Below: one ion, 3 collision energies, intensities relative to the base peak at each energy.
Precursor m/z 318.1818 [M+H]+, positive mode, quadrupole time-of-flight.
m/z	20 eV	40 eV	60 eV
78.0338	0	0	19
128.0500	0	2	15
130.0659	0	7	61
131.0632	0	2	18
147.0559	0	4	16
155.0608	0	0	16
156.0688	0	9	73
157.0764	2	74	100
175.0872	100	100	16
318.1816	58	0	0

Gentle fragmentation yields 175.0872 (C10H11N2O+) as the main ion, while stronger fragmentation makes 157.0764 (C10H9N2+) the main ion.
{"fragments": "175.0872 C10H11N2O+, 157.0764 C10H9N2+, 156.0688 C10H8N2+, 155.0608 C10H7N2+, 147.0559 C8H7N2O+, 130.0659 C9H8N+, 128.0500 C9H6N+, 78.0338 C5H4N+", "formula": "C17H23N3O3", "smiles": "C1CC(C(=O)O)CCC1NC(=O)c1cccnc1N1CCCC1"}
